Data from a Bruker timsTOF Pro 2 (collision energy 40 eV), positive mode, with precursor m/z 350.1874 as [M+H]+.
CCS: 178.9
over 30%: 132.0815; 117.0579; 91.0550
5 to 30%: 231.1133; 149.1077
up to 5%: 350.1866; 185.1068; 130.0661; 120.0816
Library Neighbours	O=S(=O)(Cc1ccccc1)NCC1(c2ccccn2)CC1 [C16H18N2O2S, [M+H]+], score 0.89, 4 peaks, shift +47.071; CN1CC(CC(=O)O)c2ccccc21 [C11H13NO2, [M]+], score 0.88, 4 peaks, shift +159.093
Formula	C21H23N3O2
Precursor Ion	C21H24N3O2+
Diagnostic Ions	91.0550 = benzyl/tropylium
Smiles	O=C(NCC1(c2ccccn2)CC1)C1CC(=O)N(Cc2ccccc2)C1
